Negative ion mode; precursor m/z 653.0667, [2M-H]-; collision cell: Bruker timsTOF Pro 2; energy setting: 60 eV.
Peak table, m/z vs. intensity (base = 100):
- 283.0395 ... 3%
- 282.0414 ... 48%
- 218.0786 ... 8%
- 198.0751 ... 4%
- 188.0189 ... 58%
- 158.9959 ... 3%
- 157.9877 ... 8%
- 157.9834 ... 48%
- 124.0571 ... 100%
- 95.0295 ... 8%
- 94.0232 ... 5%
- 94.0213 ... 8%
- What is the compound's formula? C14H11F2NO4S
- What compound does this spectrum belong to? 2-fluoro-5-[(4-fluorophenyl)(methyl)sulfamoyl]benzoic acid
- Structure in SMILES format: CN(c1ccc(F)cc1)S(=O)(=O)c1ccc(F)c(C(=O)O)c1
